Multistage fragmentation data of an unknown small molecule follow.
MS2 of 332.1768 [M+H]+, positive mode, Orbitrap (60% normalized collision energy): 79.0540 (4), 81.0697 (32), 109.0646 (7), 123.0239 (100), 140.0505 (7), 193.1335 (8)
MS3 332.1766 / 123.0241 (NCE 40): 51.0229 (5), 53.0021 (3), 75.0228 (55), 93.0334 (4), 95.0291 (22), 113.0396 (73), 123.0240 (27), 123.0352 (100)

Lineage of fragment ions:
C18H23FN3O2+, minus C11H19N3O gives C7H4FO+
1. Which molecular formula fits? C18H22FN3O2
2. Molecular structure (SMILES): CC(C)c1noc(C2(NC(=O)c3ccccc3F)CCCCC2)n1
3. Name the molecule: 2-FLUORO-N-{1-[3-(PROPAN-2-YL)-1,2,4-OXADIAZOL-5-YL]CYCLOHEXYL}BENZAMIDE
